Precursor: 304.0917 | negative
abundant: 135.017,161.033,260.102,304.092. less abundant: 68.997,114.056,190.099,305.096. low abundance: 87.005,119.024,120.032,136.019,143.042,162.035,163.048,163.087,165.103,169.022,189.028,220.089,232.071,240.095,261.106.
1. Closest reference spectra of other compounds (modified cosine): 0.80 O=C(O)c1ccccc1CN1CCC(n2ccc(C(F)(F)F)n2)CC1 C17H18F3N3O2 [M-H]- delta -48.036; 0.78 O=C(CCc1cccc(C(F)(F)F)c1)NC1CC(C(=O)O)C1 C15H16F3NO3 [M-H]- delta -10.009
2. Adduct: [M-H]-
3. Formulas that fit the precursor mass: C12H14F3N3O3 (+0.8 ppm), C10H16F5N3S (+1.5 ppm), C12H17ClF5N (+6.6 ppm), C11H22Cl2FNO3 (+9.5 ppm); 42 CHNOPSFCl formulas within 10 ppm
4. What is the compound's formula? C12H14F3N3O3
5. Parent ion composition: C12H13F3N3O3-
6. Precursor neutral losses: CO2 (carbon dioxide) to 260.102
7. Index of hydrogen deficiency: 6
8. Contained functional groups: carboxylic acid; amide; pyrrolidine; pyrazole; trifluoromethyl
9. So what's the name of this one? 1-{2-[3-(trifluoromethyl)-1H-pyrazol-1-yl]propanoyl}pyrrolidine-2-carboxylic acid
10. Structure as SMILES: CC(C(=O)N1CCCC1C(=O)O)n1ccc(C(F)(F)F)n1
11. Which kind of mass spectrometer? Bruker timsTOF Pro 2
12. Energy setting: stepped 20/40/60 eV
13. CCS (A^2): 166.4
